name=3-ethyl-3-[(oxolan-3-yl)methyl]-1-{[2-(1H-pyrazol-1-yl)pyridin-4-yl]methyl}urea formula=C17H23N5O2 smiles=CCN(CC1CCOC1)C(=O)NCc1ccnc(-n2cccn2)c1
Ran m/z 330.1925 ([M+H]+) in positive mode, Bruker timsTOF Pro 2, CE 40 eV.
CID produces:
dominant (>30%) at m/z 201.0778 [C10H9N4O+].
intermediate (5-30%) at m/z 83.0490 [C5H7O+]	86.0600 [C4H8NO+]	117.0574	130.1229 [C7H16NO+]	133.0399 [C7H5N2O+]	137.0710 [C7H9N2O+]	158.0716 [C9H8N3+]	159.0787.
minor (<5%) at m/z 67.0544 [C5H7+]	85.0645 [C5H9O+]	112.1121 [C7H14N+]	131.0603	131.0734	173.0827 [C9H9N4+]	174.0657 [C9H8N3O+]	192.1052.
CCS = 175.1
